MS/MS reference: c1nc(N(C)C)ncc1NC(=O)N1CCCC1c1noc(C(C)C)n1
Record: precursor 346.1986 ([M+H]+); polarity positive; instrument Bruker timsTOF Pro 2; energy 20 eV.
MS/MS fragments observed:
70.066 6
165.078 63
182.129 28
208.109 30
346.199 100
